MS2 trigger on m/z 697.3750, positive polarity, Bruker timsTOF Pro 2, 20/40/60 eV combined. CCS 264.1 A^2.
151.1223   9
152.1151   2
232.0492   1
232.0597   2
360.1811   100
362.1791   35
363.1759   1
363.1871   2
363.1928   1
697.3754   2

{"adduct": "[2M+Na]+", "formula": "C18H28ClN3O", "smiles": "CN(C)CC1CCN(C(=O)NCC(C)(C)c2ccccc2Cl)C1"}
